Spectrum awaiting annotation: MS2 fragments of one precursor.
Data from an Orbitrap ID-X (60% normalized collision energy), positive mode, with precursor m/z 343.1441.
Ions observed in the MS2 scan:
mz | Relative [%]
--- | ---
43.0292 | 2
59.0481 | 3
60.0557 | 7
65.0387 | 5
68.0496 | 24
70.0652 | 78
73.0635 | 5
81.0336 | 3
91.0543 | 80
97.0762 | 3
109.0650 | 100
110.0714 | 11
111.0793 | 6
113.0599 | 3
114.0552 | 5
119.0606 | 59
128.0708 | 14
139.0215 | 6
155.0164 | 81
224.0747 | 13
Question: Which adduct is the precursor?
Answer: [M+H]+
Question: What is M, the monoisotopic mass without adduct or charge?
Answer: 342.1362
Question: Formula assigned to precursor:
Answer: C14H23N4O4S+
Question: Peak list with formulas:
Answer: 155.0164 C7H7O2S+, 128.0708 C6H10NO2+, 91.0543 C7H7+, 70.0652 C4H8N+, 68.0496 C4H6N+
Question: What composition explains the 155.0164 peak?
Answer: C7H7O2S+
Question: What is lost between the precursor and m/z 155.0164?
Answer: C7H16N4O2
Question: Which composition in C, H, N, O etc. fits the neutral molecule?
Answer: C14H22N4O4S
Question: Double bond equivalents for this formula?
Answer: 6
Question: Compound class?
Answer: Organic acids and derivatives > Carboxylic acids and derivatives > Amino acids, peptides, and analogues
Question: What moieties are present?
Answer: ester, methoxy, sulfonamide, guanidine, benzene ring
Question: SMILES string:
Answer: COC(=O)C(CCCN=C(N)N)NS(=O)(=O)c1ccc(C)cc1
Question: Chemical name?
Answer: Tame
